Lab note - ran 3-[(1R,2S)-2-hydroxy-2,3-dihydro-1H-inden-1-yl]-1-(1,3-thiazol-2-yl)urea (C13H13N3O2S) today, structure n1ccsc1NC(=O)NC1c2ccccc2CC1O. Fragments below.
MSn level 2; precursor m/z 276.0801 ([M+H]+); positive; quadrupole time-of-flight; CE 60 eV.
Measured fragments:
{[101.0175,100]|[77.0387,39]|[126.9966,31]|[103.0549,28]|[105.0701,28]|[79.0547,18]|[133.0657,12]|[91.0553,8]|[115.0520,8]|[74.0071,7]|[115.0545,5]}
CCS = 157.7
